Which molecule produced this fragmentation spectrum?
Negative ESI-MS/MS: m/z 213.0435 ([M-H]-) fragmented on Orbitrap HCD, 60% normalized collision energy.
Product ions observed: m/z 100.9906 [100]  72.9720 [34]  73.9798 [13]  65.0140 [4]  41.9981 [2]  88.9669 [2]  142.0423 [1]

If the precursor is [M-H]-, then M = 213.0435 + 1.0073 = 214.0508 Da.
Formula: C9H11ClN2O2, -0.6 ppm, RDBE 5 (one of 7 candidates at 5 ppm).
MS2 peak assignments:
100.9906 C3H2ClN2-, loss of C6H8O2
65.0140 C3HN2-, loss of C6H9ClO2
Structural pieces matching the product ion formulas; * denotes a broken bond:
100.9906 *c1c(Cl)cnn1*
Taken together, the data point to 4-chloro-1-cyclopentyl-1H-pyrazole-5-carboxylic acid (C9H11ClN2O2; O=C(O)c1c(Cl)cnn1C1CCCC1).
